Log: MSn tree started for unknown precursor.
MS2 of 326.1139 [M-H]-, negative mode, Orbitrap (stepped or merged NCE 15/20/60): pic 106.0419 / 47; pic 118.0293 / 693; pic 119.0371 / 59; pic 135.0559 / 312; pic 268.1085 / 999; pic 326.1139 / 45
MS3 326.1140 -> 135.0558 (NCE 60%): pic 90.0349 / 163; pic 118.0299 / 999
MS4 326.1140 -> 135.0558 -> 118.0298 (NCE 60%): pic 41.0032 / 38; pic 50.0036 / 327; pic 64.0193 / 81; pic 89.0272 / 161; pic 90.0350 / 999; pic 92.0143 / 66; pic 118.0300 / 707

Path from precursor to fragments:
C17H16N3O4- -(C10H9NO3)-> C7H7N2O- -(H3N)-> C7H4NO-
FORMULA	C17H17N3O4
SMILES	Cc1ccc(NC(=O)NN=Cc2ccc(OCC(=O)O)cc2)cc1
NAME	{4-[(E)-{2-[(4-methylphenyl)carbamoyl]hydrazinylidene}methyl]phenoxy}acetic acid
